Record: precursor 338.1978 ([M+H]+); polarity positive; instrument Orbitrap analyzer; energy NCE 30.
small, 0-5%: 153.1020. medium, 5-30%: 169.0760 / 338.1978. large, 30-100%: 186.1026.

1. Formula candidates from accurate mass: C19H23N5O (+0.8 ppm), C15H28FNO6 (+1.4 ppm), C18H28ClN3O (-4.6 ppm); 12 CHNOPSFCl formulas within 5 ppm
2. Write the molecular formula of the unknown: C19H23N5O
3. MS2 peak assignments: 186.1026 C11H12N3+; 169.0760 C11H9N2+
4. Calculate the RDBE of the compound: 11
5. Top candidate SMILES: CC(C)(C)c1ccc(OCC2CCN(c3cccnc3C#N)C2)nn1
